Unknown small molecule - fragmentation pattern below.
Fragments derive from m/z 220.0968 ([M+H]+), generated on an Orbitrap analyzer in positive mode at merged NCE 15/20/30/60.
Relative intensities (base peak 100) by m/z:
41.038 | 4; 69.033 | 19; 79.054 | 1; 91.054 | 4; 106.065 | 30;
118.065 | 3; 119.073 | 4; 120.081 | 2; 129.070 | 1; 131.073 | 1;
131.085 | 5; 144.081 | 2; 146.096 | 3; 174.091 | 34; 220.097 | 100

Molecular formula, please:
C12H13NO3
Compound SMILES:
O=C(O)Cc1ccc(N2CCCC2=O)cc1
